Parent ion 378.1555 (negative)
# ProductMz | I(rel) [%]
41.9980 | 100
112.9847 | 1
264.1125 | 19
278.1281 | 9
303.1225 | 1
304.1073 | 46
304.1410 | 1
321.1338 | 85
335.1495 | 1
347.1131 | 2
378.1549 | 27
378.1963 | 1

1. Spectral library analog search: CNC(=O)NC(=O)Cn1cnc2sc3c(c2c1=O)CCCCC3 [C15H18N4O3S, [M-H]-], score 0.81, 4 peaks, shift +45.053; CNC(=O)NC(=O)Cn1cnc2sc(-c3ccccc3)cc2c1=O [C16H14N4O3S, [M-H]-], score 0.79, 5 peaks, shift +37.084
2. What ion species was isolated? [M-H]-
3. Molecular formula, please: C20H21N5O3
4. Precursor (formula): C20H20N5O3-
5. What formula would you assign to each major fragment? 321.1338 C18H17N4O2-, 304.1073 C18H14N3O2-, 278.1281 C17H16N3O-, 264.1125 C16H14N3O-, 41.9980 CNO-
6. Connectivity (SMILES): CNC(=O)NC(=O)Cn1c2c(c(=O)n3nc(-c4cccc(C)c4)cc13)CCC2
7. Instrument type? Orbitrap ID-X
8. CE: NCE 20%
